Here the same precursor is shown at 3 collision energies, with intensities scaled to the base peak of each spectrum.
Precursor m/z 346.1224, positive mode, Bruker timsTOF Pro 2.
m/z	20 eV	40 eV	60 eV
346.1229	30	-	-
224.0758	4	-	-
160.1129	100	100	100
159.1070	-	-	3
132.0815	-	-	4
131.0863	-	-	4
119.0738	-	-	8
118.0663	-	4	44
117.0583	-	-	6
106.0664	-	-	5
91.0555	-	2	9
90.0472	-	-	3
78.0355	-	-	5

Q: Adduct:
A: [M+H]+
Q: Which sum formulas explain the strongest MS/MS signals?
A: 118.0663 C8H8N+
Q: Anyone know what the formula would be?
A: C17H19N3O3S
Q: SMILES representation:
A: O=C(NCc1ccc(S(=O)(=O)N2CCCC2)cc1)c1ccccn1
